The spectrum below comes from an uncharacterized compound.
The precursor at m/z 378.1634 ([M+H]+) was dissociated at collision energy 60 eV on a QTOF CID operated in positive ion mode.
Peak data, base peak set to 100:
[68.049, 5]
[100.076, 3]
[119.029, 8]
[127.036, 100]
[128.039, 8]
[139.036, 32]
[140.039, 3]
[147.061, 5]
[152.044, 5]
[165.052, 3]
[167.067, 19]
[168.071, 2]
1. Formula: C19H21F2N3O3
2. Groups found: amide, methoxy, benzene ring, pyrrolidine, aryl fluoride
3. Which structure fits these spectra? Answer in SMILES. O(C)C1CC(c2nnc(C)o2)N(C(=O)C2(c3ccc(F)cc3F)CCC2)C1
